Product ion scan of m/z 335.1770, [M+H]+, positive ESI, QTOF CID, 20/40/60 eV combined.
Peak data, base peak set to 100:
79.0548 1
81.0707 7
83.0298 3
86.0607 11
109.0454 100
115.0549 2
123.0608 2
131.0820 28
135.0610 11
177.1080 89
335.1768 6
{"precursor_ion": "C18H24FN2O3+", "diagnostic_ions": "109.0454 = fluorobenzyl", "formula": "C18H23FN2O3", "rdbe": "8", "groups": "amide; benzene ring; morpholine; aryl fluoride", "name": "4-[1-(3-fluorophenyl)cyclohexanecarbonyl]morpholine-2-carboxamide", "smiles": "NC(=O)C1CN(C(=O)C2(c3cccc(F)c3)CCCCC2)CCO1"}
